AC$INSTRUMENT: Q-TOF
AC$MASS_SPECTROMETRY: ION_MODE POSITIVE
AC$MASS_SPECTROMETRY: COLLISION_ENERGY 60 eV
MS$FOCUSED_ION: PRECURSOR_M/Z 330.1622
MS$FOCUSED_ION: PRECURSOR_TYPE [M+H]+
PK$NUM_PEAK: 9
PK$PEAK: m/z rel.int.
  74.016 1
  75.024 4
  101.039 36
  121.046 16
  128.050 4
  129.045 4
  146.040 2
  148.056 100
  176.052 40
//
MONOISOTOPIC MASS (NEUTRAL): 329.1540. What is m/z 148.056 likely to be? C9H7FN+. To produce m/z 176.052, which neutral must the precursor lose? C8H14N2O. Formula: C18H20FN3O2. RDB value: 10. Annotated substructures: amide; tertiary amine; benzene ring; pyrrolidine; aryl fluoride. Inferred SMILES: NC(=O)C12CCCC1CN(Cc1ccc(-c3ncco3)cc1F)C2. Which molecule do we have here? rac-(3aR,6aR)-2-{[2-fluoro-4-(1,3-oxazol-2-yl)phenyl]methyl}-octahydrocyclopenta[c]pyrrole-3a-carboxamide.
